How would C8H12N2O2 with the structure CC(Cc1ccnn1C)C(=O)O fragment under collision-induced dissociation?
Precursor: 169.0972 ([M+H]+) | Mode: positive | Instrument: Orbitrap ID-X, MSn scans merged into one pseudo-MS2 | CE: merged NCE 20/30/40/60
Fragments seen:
strong (>30%): 95.060 [C5H7N2+] 123.091 [C7H11N2+] 169.097 [C8H13N2O2+]
medium (5-30%): 50.015 [C4H2+] 51.023 [C4H3+] 52.031 [C4H4+] 68.049 127.050
